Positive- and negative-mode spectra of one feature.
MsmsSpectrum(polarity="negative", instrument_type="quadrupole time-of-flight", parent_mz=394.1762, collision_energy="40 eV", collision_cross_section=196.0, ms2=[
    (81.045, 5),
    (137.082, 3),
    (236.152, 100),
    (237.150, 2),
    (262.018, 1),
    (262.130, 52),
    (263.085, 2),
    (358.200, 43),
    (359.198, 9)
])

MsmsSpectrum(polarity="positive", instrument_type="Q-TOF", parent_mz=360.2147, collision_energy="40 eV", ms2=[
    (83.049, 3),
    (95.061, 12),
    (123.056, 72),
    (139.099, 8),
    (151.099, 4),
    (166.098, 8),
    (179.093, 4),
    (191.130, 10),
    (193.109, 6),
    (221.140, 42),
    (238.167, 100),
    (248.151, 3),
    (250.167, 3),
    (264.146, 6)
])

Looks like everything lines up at 359.2068 from 394.1762 as [M+Cl]-; 359.2074 from 360.2147 as [M+H]+ neutral.
Formula: C17H25N7O2
Fragments: from the [M+H]+ precursor, 238.167 C11H20N5O+; 221.140 C11H17N4O+; 191.130 C10H15N4+; 123.056 C6H7N2O+; 95.061 C5H7N2+
Smiles: C(=O)(Cn1cncc1C)NC1CCOCC1Nc1cc(N(C)C)ncn1
